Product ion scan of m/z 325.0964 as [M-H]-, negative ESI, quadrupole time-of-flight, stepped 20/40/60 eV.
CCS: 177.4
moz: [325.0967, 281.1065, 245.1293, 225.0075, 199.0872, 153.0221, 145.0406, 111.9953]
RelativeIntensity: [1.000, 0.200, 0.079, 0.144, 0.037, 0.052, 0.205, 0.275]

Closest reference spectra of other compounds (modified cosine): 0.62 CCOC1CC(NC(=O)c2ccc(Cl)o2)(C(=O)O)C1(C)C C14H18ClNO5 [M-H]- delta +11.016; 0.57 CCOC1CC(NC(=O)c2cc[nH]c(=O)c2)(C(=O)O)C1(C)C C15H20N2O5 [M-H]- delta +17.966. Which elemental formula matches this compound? C15H19ClN2O4. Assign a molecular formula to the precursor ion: C15H18ClN2O4-. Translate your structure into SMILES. CCOC1CC(NC(=O)c2ccncc2Cl)(C(=O)O)C1(C)C.
